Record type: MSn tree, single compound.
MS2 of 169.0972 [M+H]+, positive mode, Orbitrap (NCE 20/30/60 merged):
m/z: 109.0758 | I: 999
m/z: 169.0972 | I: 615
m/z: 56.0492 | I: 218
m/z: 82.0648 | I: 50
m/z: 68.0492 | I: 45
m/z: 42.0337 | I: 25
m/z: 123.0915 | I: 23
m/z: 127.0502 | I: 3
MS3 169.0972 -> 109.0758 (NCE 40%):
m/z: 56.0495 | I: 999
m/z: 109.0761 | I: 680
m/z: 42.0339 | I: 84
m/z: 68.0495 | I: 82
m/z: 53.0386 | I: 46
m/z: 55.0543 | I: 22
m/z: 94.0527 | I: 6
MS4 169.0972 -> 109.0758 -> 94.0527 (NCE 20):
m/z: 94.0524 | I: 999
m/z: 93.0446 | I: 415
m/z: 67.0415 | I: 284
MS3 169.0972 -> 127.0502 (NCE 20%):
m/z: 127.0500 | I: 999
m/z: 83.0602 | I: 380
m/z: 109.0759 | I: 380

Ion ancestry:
C8H13N2O2+ -(C2H4O2)-> C6H9N2+ -(CH3)-> C5H6N2+
C8H13N2O2+ -(C3H6)-> C5H7N2O2+
FORMULA	C8H12N2O2
SMILES	c1(C)c(CCC(=O)O)cnn1C
